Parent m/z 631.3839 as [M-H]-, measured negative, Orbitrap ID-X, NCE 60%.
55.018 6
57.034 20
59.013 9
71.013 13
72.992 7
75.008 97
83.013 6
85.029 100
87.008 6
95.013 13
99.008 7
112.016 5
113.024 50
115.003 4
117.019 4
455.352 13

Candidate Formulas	C26H58Cl2N8O5 (+0.7 ppm), C36H56O9 (-2.0 ppm), C31H62ClFO7S (+3.6 ppm); 154 CHNOPSFCl formulas within 5 ppm
Formula	C36H56O9
Class	Lipids and lipid-like molecules > Prenol lipids > Terpene glycosides
Np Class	Terpenoids; Triterpenoids; Oleanane triterpenoids
Smiles	CC1(C)CCC2(C(=O)O)CCC3(C)C(=CCC4C5(C)CCC(OC6OC(C(=O)O)C(O)C(O)C6O)C(C)(C)C5CCC43C)C2C1
Name	Calenduloside E
Reported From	Hedera taurica, Aralia elata, Hedera helix, Hedera canariensis, among others
